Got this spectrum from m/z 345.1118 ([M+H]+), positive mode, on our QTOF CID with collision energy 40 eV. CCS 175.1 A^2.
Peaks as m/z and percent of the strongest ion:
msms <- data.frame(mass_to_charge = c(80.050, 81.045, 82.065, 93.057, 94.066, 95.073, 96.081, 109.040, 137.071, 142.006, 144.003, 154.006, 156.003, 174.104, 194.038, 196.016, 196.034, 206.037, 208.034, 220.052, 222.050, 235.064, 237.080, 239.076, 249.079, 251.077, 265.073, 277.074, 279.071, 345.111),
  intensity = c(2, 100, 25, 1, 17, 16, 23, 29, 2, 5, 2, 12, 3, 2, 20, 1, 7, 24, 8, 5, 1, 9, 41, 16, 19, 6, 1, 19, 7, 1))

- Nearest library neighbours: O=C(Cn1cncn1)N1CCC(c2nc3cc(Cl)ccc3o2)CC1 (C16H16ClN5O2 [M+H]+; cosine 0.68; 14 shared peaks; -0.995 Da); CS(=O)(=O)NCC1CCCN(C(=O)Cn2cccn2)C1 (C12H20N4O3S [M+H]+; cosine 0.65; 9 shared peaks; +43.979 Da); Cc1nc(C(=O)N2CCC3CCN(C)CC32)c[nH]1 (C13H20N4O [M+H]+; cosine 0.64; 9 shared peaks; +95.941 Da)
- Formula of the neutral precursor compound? C17H17ClN4O2
- Main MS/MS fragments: 237.080 C12H14ClN2O+, 109.040 C5H5N2O+, 81.045 C4H5N2+
- Interpret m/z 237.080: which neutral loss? C5H4N2O
- What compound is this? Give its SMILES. C(C(=O)N1CCC(c2nc3cc(Cl)ccc3o2)CC1)n1cccn1
